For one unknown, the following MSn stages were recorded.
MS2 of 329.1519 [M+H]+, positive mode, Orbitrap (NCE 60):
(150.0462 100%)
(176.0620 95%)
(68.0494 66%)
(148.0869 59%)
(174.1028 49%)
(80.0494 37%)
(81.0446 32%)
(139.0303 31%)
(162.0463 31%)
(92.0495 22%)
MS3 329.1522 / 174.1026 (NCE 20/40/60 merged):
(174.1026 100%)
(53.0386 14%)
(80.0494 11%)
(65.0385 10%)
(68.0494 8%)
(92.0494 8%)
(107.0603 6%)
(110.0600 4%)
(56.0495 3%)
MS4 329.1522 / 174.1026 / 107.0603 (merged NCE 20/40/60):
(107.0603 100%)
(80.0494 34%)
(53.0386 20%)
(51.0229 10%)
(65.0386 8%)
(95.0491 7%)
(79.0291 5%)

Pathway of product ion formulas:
C16H18FN6O+, minus C6H6FN3O gives C10H12N3+, minus C4H5N gives C6H7N2+
Elemental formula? C16H17FN6O. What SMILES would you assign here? N#Cc1cnc(NCC2CCC(c3nc(C4CC4)n[nH]3)O2)c(F)c1.
